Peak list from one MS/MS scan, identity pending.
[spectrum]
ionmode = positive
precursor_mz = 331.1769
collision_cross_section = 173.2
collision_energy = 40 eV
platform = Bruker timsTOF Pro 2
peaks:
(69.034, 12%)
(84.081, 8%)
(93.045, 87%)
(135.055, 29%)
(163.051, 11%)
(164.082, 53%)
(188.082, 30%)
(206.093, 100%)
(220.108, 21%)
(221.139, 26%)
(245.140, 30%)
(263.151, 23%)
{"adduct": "[M+H]+", "formula": "C17H22N4O3", "smiles": "CC(=O)Nc1cccc(C(=O)N2CCN(C(=O)C3CC3)C(C)C2)n1"}
